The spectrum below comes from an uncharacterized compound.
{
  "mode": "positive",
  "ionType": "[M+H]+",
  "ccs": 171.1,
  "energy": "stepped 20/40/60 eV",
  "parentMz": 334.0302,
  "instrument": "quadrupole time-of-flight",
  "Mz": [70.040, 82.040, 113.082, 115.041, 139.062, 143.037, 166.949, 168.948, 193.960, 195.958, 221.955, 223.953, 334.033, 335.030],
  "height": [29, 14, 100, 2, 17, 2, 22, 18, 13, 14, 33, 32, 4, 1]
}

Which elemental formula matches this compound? C13H12BrN5O. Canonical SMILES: CN(Cc1nnc[nH]1)C(=O)c1cc2cc(Br)ccc2[nH]1.
